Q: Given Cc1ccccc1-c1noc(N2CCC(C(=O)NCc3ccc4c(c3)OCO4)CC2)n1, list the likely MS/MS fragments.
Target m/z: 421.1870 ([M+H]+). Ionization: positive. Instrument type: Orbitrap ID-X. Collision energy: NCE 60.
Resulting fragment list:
55.0543 (2), 56.0496 (5), 79.0544 (3), 84.0810 (26), 94.0654 (3), 112.0760 (32), 135.0446 (100), 163.0398 (4), 190.0509 (2)
